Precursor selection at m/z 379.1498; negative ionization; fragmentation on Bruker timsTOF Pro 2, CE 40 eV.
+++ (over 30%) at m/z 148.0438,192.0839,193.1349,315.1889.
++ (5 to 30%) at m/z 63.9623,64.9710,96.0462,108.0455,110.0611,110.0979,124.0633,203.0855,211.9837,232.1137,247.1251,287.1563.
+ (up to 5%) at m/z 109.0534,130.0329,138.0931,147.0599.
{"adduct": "[M-H]-", "formula": "C19H25FN2O3S", "smiles": "O=C(C1CCC1c1ccc(F)cc1)N1CC(S(=O)(=O)NC2CCCC2)C1"}
